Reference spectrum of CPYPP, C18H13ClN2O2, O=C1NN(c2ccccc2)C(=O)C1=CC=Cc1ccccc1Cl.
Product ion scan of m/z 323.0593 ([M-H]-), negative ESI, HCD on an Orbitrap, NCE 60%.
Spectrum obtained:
msms = [(140.0500,51,"C10H6N-"),(92.0499,67,"C6H6N-"),(41.9981,100,"CNO-")]
